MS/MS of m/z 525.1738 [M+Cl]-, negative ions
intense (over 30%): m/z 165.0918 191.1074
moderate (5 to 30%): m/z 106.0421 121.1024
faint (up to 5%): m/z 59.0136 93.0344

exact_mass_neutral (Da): 490.2050
Formulas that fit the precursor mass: C22H34O12 (-1.3 ppm), C15H31FN6O11 (+1.9 ppm), C25H35N2O4PS (-2.3 ppm), C18H30N6O10 (+4.2 ppm), C21H32ClF5N2O3 (+4.6 ppm); 143 CHNOPSFCl formulas within 5 ppm
Give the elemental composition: C22H34O12
Note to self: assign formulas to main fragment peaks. 191.1074 C12H15O2-; 165.0918 C10H13O2-; 121.1024 C9H13-; 106.0421 C7H6O-; 93.0344 C6H5O-
Diagnostic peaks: 59.0136 = acetate or sugar cross-ring ion
Unsaturation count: 6
Which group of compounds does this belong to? Organic oxygen compounds > Organooxygen compounds > Carbohydrates and carbohydrate conjugates
Structural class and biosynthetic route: Terpenoids > Monoterpenoids
Proposed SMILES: C1=CCC(C)(C)C(C(=O)OC2OC(COC3OC(CO)C(O)C(O)C3O)C(O)C(O)C2O)=C1C
Title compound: jasminoside R
MS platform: Orbitrap ID-X
Collision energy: NCE 60
